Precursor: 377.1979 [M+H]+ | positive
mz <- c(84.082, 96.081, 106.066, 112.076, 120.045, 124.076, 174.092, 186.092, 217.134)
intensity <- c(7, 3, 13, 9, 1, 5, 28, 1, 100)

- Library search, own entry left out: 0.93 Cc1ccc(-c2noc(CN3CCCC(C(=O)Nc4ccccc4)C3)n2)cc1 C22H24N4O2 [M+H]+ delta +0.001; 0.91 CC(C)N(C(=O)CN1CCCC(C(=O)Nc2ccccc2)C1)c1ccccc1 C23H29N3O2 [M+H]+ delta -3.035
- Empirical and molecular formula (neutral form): C22H24N4O2
- Label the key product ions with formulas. 217.134 C13H17N2O+; 174.092 C11H12NO+; 124.076 C7H10NO+; 112.076 C6H10NO+; 106.066 C7H8N+; 84.082 C5H10N+
- Key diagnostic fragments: 84.082 = tetrahydropyridinium (piperidine type)
- Contained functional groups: amide, tertiary amine, benzene ring, piperidine
- Tentative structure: Cc1ccccc1-c1noc(CN2CCCC(C(=O)Nc3ccccc3)C2)n1
- Instrument: Bruker timsTOF Pro 2
- Energy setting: 40 eV
- CCS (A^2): 197.2
